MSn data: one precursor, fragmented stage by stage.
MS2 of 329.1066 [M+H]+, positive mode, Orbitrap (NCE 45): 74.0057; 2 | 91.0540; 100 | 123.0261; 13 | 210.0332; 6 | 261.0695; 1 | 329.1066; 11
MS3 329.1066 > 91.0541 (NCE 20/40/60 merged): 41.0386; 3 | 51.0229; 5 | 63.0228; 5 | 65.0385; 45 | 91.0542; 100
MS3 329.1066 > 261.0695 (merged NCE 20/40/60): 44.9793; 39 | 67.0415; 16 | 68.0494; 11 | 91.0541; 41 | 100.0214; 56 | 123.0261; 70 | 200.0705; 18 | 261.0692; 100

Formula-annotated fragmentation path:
C16H17N4O2S+ -(C9H10N4O2S)-> C7H7+
Formula: C16H16N4O2S
Smiles: Cc1nsc(N2CC3C(=O)N(Cc4ccccc4)C(=O)C3C2)n1
